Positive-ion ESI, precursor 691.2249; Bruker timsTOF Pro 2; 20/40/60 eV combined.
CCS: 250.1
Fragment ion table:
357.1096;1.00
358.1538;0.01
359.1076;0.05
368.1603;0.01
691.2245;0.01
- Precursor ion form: [2M+Na]+
- Enter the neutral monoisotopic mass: 334.1197
- From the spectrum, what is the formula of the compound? C16H19ClN4O2
